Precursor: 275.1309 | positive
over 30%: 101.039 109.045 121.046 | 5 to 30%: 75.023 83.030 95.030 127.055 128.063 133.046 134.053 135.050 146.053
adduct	[M+H]+
formula	C14H15FN4O
diagnostic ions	109.045 = fluorobenzyl
rdbe	9
smiles	O=C(Cn1ccnn1)NCC1(c2ccc(F)cc2)CC1
instrument	Bruker timsTOF Pro 2
collision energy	60 eV
